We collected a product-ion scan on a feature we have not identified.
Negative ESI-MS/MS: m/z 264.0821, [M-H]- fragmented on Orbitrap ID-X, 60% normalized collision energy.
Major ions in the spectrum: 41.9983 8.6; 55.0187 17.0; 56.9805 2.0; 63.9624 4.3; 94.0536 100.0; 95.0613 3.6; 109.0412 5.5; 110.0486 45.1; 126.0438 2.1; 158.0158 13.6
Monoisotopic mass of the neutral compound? 265.0885. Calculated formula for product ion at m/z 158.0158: C5H6N2O2S-. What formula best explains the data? C12H15N3O2S. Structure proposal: Cc1n[nH]c(C)c1S(=O)(=O)N(C)c1ccccc1.
